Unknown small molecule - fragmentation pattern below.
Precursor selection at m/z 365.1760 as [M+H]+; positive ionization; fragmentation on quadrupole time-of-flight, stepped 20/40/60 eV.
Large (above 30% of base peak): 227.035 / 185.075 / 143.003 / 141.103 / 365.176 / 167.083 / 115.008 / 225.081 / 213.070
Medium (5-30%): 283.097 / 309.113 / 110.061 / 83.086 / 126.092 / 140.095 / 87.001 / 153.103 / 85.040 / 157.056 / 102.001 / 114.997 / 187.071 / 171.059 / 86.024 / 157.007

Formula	C16H24N6O2S
Smiles	CC(C)(C)c1cc(NC(=O)CSc2nnnn2C2CCCCC2)on1
Name	N-(3-tert-butyl-1,2-oxazol-5-yl)-2-[(1-cyclohexyl-1H-1,2,3,4-tetrazol-5-yl)sulfanyl]acetamide
